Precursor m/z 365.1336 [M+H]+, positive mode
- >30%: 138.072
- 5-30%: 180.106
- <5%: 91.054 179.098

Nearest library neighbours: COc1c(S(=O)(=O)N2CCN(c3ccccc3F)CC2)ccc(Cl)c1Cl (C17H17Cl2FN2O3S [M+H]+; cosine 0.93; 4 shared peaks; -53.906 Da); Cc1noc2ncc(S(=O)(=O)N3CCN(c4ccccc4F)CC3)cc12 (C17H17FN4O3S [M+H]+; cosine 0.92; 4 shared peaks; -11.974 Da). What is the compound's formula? C18H21FN2O3S. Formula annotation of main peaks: 138.072 C8H9FN+. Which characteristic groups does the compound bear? methoxy; aniline nitrogen; sulfonamide; benzene ring; piperazine; aryl fluoride. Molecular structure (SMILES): COc1ccc(C)cc1S(=O)(=O)N1CCN(c2ccc(F)cc2)CC1. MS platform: Bruker timsTOF Pro 2. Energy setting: 40 eV. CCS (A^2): 182.7.
